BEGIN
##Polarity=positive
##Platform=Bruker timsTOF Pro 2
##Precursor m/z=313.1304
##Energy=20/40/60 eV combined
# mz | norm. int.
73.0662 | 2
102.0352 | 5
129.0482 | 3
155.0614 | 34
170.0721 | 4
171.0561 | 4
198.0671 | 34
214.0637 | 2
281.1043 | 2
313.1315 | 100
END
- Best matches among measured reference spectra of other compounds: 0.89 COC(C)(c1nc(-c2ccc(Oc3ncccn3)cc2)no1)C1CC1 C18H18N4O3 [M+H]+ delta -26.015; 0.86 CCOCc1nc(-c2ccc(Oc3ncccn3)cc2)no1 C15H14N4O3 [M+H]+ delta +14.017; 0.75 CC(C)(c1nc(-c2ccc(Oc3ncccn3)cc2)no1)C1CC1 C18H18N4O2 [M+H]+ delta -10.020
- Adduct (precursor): [M+H]+
- Monoisotopic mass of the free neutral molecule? 312.1222
- Formulas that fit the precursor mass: C10H22Cl2N6O (-0.3 ppm), C8H18ClFN8O2 (+1.9 ppm), C16H16N4O3 (+2.8 ppm), C13H22F2O4S (+7.8 ppm), C16H19ClF2N2 (+8.5 ppm); 41 CHNOPSFCl formulas within 10 ppm
- Formula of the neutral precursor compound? C16H16N4O3
- Which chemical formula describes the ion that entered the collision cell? C16H17N4O3+
- Which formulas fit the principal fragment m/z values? 171.0561 C10H7N2O+, 155.0614 C10H7N2+
- Structure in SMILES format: COC(C)(C)c1nc(-c2ccc(Oc3ncccn3)cc2)no1
- Identify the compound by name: 2-{4-[5-(2-methoxypropan-2-yl)-1,2,4-oxadiazol-3-yl]phenoxy}pyrimidine
